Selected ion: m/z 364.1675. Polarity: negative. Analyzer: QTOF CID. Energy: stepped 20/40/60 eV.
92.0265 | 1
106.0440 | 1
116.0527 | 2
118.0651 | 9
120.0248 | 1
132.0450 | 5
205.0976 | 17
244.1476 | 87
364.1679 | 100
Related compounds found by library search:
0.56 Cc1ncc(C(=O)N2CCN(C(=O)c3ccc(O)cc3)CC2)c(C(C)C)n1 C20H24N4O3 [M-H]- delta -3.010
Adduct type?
[M-H]-
Formula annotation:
C21H23N3O3
Hydrogen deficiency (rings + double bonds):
12
Putative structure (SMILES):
O=C1Nc2ccccc2CCC1N1CCN(C(=O)c2ccc(O)cc2)CC1
